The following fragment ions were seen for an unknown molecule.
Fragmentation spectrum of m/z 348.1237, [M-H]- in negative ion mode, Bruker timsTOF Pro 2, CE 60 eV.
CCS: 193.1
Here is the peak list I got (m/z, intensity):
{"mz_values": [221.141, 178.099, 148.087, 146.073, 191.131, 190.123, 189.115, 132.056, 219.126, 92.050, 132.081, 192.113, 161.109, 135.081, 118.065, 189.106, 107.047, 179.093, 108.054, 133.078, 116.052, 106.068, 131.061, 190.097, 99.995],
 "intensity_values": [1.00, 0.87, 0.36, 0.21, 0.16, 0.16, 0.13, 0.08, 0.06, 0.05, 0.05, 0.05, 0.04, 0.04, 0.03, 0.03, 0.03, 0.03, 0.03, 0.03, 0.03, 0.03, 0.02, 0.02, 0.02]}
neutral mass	349.1306
precursor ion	C16H19ClN5O2-
fragments	219.126 C11H15N4O-; 191.131 C10H15N4-; 92.050 C6H6N-
formula	C16H20ClN5O2
rdbe	9
groups	amide, methoxy, pyrrolidine, aryl chloride
smiles	COCc1n[nH]c(C2CN(C(=O)c3cc(Cl)c[nH]3)CC2C2CC2)n1
